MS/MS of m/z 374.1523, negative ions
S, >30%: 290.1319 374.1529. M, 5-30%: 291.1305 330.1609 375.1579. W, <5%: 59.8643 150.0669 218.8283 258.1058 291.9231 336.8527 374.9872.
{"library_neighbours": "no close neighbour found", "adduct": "[M-H]-", "formula": "C19H22FN3O4", "groups": "carboxylic acid; methoxy; tertiary amine; benzene ring; piperidine; aryl fluoride", "smiles": "C1CN(Cc2ccc(C(=O)O)cc2F)CCC1(OC)c1nc(C2CC2)no1", "instrument": "Bruker timsTOF Pro 2", "collision_energy": "20/40/60 eV combined", "ccs": "207.0"}
